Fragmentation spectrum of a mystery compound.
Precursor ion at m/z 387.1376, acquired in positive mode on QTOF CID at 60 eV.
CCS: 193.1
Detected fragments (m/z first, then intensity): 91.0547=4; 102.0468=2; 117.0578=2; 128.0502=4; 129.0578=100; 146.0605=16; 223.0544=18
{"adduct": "[M+H]+", "neutral_mass": "386.1300", "precursor_ion": "C20H23N2O4S+", "fragments": "146.0605 C9H8NO+; 129.0578 C9H7N+; 128.0502 C9H6N+; 91.0547 C7H7+", "diagnostic_ions": "91.0547 = benzyl/tropylium", "formula": "C20H22N2O4S", "rdbe": "11", "groups": "alcohol, sulfonamide, benzene ring, pyridine", "smiles": "S(=O)(=O)(c1cccc2cnccc12)N(C)C(CO)c1ccc(OCC)cc1"}
